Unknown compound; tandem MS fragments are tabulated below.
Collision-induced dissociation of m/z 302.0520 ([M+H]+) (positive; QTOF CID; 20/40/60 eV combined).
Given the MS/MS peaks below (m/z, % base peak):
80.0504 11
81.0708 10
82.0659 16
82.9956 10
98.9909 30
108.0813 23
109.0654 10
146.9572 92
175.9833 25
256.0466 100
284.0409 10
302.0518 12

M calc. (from [M+H]+): 302.0520 - 1.0073 = 301.0447 Da
My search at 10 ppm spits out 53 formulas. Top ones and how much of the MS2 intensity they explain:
C12H15NO4S2 +1.6 ppm, 100%
C9H16FNO5S2 -2.2 ppm, 100%
C7H16ClN5O2S2 +4.4 ppm, 100%
C9H13F2NO6S +5.2 ppm, 100%
Parsimony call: C12H15NO4S2 (+1.6 ppm, RDBE 6) beats C9H16FNO5S2, which covers the fragments equally but needs more heteroatom kinds.
Formulas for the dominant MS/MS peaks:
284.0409 C12H14NO3S2+, loss of water (H2O)
256.0466 C11H14NO2S2+, loss of formic acid (or H2O + CO) (CH2O2)
175.9833 C5H6NO2S2+, loss of C7H10O2
146.9572 C4H3O2S2+, loss of C8H13NO2
108.0813 C7H10N+, loss of C5H6O4S2
82.0659 C5H8N+, loss of C7H8O4S2
80.0504 C5H6N+, loss of C7H10O4S2
Rough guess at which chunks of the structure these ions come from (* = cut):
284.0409 *C(=O)C1CC12CCN(S(=O)(=O)c1cccs1)CC2
256.0466 *C1CC12CCN(S(=O)(=O)c1cccs1)CC2
146.9572 *S(=O)(=O)c1cccs1
108.0813 *C1CC12CCN(*)CC2
Formula C12H15NO4S2 - structure O=C(O)C1CC12CCN(S(=O)(=O)c1cccs1)CC2.
